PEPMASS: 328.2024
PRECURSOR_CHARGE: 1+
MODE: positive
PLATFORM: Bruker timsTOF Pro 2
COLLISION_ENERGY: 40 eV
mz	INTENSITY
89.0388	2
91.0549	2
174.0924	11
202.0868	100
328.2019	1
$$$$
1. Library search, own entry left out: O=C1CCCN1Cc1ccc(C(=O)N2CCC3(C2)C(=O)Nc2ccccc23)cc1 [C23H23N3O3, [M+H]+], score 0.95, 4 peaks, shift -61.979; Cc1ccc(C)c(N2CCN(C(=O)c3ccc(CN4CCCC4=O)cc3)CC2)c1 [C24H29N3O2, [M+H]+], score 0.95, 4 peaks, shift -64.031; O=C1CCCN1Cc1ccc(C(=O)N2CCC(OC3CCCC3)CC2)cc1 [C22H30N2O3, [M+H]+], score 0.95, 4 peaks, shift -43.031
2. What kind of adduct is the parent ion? [M+H]+
3. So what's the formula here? C19H25N3O2
4. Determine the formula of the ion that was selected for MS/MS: C19H26N3O2+
5. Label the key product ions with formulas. 202.0868 C12H12NO2+, 174.0924 C11H12NO+
6. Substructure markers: 91.0549 = benzyl/tropylium
7. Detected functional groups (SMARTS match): amide, lactam, secondary amine, benzene ring, piperidine, pyrrolidine
8. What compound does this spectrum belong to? 1-({4-[(4aS,7aS)-octahydro-1H-pyrrolo[3,4-b]pyridine-1-carbonyl]phenyl}methyl)pyrrolidin-2-one
9. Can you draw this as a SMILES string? O=C1CCCN1Cc1ccc(C(=O)N2CCCC3CNCC32)cc1
